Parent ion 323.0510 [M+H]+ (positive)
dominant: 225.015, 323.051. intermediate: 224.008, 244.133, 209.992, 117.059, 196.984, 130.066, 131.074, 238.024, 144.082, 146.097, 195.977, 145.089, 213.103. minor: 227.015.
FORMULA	C13H15BrN4O
PRECURSOR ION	C13H16BrN4O+
SMILES	O=c1nc(CN2CCCCc3cc(Br)ccc32)[nH][nH]1
INSTRUMENT	Bruker timsTOF Pro 2
COLLISION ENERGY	20/40/60 eV combined
CCS	165.5
